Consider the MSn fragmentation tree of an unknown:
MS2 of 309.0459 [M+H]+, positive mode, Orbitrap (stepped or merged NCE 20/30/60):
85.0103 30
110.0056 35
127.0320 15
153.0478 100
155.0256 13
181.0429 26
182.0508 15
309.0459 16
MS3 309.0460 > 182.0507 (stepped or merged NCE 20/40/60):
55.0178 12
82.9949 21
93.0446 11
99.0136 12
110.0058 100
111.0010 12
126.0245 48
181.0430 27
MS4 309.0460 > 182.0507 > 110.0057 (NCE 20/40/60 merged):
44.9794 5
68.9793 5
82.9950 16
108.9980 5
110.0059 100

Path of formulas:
C14H14ClN2O2S+ -(C6H4ClO)-> C8H10N2OS+ -(C3H6NO)-> C5H4NS+
1. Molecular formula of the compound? C14H13ClN2O2S
2. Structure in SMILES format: CC(Oc1ccc(Cl)cc1)C(=O)NN=Cc1ccsc1
